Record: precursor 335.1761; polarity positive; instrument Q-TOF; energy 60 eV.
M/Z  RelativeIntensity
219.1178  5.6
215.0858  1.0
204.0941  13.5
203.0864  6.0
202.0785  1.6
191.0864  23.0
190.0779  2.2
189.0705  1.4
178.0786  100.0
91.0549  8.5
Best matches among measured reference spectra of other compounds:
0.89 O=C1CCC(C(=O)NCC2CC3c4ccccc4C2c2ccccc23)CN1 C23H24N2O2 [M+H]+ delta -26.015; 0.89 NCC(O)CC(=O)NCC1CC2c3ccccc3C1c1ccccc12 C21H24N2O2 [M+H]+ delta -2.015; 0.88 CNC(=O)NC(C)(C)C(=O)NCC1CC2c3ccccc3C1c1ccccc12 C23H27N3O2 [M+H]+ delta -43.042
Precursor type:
[M+H]+
What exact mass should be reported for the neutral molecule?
334.1681
Candidate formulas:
C21H22N2O2 (+2.1 ppm), C19H27O3P (-2.9 ppm), C13H26F4N2OS (-4.1 ppm), C8H24F2N8O2S (-6.8 ppm), C14H27FN4S2 (+8.1 ppm); 39 CHNOPSFCl formulas within 10 ppm
Provide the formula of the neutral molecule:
C21H22N2O2
Note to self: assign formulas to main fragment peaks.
204.0941 C16H12+, 191.0864 C15H11+, 178.0786 C14H10+
Translate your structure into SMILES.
c1ccc2c(c1)C1c3ccccc3C2CC1CNC(=O)CNC(C)=O
